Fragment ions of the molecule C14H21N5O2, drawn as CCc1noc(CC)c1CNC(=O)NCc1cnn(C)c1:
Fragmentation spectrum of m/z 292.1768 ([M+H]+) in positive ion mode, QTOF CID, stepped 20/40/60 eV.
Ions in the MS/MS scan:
83.060 42 C4H7N2+
95.060 100 C5H7N2+
126.092 26 C7H12NO+
138.066 31 C6H8N3O+
167.093 22 C7H11N4O+
181.098 21 C9H13N2O2+
210.124 11 C10H16N3O2+
292.177 52 C14H22N5O2+
Collision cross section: 163.6
